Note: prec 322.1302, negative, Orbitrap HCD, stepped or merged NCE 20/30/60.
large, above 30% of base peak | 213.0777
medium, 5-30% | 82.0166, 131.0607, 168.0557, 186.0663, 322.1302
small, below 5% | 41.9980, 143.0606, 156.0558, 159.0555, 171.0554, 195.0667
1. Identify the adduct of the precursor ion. [M-H]-
2. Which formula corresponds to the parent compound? C17H17N5O2
3. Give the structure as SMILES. c1ccc2nc(C3=C(O)CN(Cc4c(C)noc4C)C3=N)[nH]c2c1
